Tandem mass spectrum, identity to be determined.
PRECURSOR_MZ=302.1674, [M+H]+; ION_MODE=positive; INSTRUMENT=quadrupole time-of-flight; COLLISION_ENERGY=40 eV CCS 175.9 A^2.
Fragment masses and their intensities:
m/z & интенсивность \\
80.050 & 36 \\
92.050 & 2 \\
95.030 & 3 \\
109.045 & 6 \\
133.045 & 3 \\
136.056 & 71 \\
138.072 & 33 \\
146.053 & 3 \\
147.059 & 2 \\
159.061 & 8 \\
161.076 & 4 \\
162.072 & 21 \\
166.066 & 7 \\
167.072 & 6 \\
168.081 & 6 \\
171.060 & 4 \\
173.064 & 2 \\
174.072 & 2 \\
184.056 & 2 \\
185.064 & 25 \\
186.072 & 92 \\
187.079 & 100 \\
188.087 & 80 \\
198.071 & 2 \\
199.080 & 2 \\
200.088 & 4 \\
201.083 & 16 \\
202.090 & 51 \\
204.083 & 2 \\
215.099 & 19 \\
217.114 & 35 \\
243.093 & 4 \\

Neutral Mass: 301.1590
Precursor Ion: C17H21FN3O+
Fragments: 188.087 C12H11FN+, 187.079 C12H10FN+, 186.072 C12H9FN+
Formula: C17H20FN3O
Rdbe: 9
Groups: urea, benzene ring, pyridine, aryl fluoride
Smiles: CC(C)NC(=O)N(C)C(c1ccc(F)cc1)c1cccnc1
